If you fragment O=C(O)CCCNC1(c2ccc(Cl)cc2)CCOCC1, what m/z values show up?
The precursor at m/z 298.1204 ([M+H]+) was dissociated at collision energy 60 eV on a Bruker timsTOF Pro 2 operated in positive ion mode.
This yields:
[(101.040,20)[C8H5+] (102.047,30)[C8H6+] (103.055,22)[C8H7+] (115.055,32)[C9H7+] (125.016,100)[C7H6Cl+] (128.063,16)[C10H8+] (129.071,38)[C10H9+] (130.079,39)[C10H10+] (137.016,77)[C8H6Cl+] (139.032,8)[C8H8Cl+] (141.071,9)[C11H9+] (142.078,9)[C11H10+]]
CCS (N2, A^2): 166.4
